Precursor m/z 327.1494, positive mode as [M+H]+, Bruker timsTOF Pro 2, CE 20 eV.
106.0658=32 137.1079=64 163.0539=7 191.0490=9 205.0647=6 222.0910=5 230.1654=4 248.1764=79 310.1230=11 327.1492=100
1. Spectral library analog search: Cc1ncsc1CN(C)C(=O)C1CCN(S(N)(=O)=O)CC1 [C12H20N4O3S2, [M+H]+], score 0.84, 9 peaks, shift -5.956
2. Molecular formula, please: C14H22N4O3S
3. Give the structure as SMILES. CC(c1ccccn1)N(C)C(=O)C1CCN(S(N)(=O)=O)CC1
